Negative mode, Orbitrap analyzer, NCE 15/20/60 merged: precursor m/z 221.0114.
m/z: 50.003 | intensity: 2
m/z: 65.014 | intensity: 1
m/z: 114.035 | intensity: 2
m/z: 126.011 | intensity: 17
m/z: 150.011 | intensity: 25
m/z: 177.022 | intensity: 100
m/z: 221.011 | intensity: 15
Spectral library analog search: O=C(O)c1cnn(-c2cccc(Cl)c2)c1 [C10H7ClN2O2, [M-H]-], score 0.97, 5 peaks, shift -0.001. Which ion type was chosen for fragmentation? [M-H]-. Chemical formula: C10H7ClN2O2. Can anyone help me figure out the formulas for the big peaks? 177.022 C9H6ClN2-. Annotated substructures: carboxylic acid; benzene ring; pyrazole; aryl chloride. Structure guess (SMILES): Clc1ccc(-n2cc(C(=O)O)cn2)cc1.
